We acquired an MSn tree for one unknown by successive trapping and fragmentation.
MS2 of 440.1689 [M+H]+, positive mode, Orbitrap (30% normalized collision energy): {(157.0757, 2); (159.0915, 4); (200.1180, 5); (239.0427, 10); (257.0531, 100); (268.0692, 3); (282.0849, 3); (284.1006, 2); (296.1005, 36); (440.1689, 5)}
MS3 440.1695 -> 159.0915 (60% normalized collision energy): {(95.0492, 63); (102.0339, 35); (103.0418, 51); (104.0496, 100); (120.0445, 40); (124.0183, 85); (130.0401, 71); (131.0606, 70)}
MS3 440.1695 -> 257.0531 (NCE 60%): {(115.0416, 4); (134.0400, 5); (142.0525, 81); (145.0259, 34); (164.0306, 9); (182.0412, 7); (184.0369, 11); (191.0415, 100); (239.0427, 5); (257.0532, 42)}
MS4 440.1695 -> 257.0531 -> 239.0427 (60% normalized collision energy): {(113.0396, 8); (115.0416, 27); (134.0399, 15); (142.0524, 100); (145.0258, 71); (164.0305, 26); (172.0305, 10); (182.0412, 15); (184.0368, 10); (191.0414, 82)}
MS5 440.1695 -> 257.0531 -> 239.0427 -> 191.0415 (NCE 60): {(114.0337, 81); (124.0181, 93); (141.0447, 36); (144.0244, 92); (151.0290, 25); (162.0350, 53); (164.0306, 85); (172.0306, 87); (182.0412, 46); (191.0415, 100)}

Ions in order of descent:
C23H21F3N5O+ -(C13H10F3N3O)-> C10H11N2+
C23H21F3N5O+ -(C9H14FN3)-> C14H7F2N2O+ -(H2O)-> C14H5F2N2+ -(C4)-> C10H5F2N2+
{"formula": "C23H20F3N5O", "smiles": "N#Cc1ccc(N2CCCN(C(=O)c3ccn(-c4cccc(C(F)(F)F)c4)n3)CC2)cc1"}
